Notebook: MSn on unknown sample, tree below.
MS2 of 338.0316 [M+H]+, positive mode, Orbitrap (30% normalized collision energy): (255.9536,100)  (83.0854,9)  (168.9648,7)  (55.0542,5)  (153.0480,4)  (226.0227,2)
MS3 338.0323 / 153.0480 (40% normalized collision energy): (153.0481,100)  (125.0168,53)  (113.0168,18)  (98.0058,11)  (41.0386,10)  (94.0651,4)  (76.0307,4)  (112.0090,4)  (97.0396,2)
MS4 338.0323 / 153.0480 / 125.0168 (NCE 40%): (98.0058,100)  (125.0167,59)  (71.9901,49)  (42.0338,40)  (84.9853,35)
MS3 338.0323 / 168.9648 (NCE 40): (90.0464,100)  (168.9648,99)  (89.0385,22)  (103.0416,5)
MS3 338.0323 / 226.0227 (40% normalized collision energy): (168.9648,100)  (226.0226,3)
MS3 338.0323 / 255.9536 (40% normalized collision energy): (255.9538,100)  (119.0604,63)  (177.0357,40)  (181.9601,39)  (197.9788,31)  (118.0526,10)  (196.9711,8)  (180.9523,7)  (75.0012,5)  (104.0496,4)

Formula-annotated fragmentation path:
C14H17BrN3S+, minus C7H8BrN gives C7H9N2S+, minus C2H4 gives C5H5N2S+
C14H17BrN3S+, minus C6H10 gives C8H7BrN3S+
- Formula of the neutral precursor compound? C14H16BrN3S
- Molecular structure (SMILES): S=c1[nH]nc(-c2ccccc2Br)n1C1CCCCC1
- What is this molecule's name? 5-(2-bromophenyl)-4-cyclohexyl-4H-1,2,4-triazole-3-thiol
